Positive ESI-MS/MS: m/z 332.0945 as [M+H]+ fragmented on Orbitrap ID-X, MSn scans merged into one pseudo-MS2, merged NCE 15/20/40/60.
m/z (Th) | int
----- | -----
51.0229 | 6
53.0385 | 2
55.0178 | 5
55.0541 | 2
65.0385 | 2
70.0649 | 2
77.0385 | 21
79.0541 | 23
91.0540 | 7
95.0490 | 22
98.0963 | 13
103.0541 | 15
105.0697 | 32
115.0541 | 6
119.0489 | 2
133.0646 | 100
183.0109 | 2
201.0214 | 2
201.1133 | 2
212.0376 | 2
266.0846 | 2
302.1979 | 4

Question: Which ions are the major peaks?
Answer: 133.0646 C9H9O+, 105.0697 C8H9+, 103.0541 C8H7+, 79.0541 C6H7+, 77.0385 C6H5+
Question: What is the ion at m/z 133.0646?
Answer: C9H9O+
Question: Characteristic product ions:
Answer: 91.0540 = benzyl/tropylium; 77.0385 = phenyl
Question: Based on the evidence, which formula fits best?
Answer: C17H17NO4S
Question: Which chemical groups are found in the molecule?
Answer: amide, sulfonamide, benzene ring
Question: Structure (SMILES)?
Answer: O=C(CC1OCCc2ccccc21)NS(=O)(=O)c1ccccc1
